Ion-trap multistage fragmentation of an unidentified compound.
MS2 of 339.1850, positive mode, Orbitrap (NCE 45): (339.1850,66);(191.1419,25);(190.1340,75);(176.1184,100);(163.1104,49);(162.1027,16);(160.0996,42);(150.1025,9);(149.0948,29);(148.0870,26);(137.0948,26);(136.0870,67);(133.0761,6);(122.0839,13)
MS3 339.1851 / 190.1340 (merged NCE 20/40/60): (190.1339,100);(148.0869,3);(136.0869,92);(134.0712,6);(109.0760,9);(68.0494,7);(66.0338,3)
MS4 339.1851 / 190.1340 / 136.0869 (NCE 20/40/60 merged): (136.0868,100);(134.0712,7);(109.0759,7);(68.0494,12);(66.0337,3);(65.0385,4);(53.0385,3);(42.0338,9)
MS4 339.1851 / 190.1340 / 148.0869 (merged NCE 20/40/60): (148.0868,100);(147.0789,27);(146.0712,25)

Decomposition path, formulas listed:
C16H27N4O2S+, minus C5H11NO2S gives C11H16N3+, minus C4H6 gives C7H10N3+
C16H27N4O2S+, minus C5H11NO2S gives C11H16N3+, minus C3H6 gives C8H10N3+
Adduct: [M+H]+
Formula: C16H26N4O2S
Smiles: Cc1ncnc(N2CCC(S(=O)(=O)N3CCCCC3)CC2)c1C
